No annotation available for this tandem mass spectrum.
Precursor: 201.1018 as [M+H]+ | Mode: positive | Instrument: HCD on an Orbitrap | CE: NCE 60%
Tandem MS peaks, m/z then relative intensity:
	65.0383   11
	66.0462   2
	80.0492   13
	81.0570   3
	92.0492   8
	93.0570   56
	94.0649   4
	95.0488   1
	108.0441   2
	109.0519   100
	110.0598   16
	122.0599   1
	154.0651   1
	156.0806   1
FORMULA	C12H12N2O
SMILES	Oc1ccccc1NCc1ccccn1
